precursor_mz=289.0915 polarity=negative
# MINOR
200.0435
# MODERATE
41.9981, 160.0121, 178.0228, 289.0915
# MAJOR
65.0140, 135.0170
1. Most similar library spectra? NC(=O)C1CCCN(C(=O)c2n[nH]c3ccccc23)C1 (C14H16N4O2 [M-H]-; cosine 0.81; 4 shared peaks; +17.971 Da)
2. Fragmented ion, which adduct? [M-H]-
3. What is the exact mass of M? 290.0991
4. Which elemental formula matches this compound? C11H13F3N4O2
5. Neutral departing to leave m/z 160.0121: C6H11NO2
6. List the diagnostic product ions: 41.9981 = cyanate
7. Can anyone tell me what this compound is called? 1-[3-(trifluoromethyl)-1H-pyrazole-5-carbonyl]piperidine-3-carboxamide
8. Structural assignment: NC(=O)C1CCCN(C(=O)c2cc(C(F)(F)F)[nH]n2)C1
9. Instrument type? Orbitrap ID-X
10. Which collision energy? NCE 45
